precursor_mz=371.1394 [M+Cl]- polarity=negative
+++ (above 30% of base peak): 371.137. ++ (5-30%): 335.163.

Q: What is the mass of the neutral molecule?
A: 336.1699
Q: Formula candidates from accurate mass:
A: C18H20N6O (+0.4 ppm), C14H25FN2O6 (+1.0 ppm), C12H25ClF4N4 (-1.2 ppm), C17H33ClS2 (-3.6 ppm), C17H24N2O5 (+4.4 ppm); 20 CHNOPSFCl formulas within 5 ppm
Q: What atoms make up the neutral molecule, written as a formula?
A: C18H20N6O
Q: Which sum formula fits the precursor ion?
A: C18H20ClN6O-
Q: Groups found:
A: amide; benzene ring; pyrazole; pyrimidine
Q: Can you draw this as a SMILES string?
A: Cc1nc(NCCNC(=O)Cc2ccccc2)cc(-n2cccn2)n1
Q: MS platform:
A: Orbitrap ID-X
Q: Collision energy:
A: NCE 15
